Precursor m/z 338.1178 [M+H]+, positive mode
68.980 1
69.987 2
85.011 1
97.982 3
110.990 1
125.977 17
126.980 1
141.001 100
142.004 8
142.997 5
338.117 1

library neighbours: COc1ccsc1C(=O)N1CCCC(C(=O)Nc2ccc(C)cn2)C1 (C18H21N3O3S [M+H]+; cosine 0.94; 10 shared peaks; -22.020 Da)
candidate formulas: C23H15NO2 (+0.7 ppm), C15H19N3O4S (+2.7 ppm), C12H21Cl2N5O2 (+9.8 ppm); 69 CHNOPSFCl formulas within 10 ppm
formula: C15H19N3O4S
fragments: 141.001 C6H5O2S+
smiles: COc1ccsc1C(=O)N1CCOCC1c1nnc(C(C)C)o1
instrument: Bruker timsTOF Pro 2
collision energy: stepped 20/40/60 eV
ccs: 176.9
